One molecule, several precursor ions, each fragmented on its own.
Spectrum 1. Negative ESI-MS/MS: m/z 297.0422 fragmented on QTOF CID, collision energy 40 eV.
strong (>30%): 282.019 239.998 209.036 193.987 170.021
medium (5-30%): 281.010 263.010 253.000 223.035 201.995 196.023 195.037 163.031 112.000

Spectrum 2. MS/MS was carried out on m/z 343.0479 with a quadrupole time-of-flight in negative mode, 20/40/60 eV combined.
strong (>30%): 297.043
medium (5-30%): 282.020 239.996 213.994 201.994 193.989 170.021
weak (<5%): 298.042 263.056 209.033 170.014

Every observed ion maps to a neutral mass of 298.0495 from 297.0422 as [M-H]-; 298.0497 from 343.0479 as [M+HCOO]-.
Q: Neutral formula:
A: C12H9F3N4S
Q: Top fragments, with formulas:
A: from the [M+HCOO]- precursor, 297.043 C12H8F3N4S-; 213.994 C9H3F3NS-; 201.994 C8H3F3NS-; 193.989 C9H2F2NS-; 170.021 C8H3F3N-
Q: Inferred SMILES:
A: Cn1cnnc1CSc1ccc(C#N)c(C(F)(F)F)c1
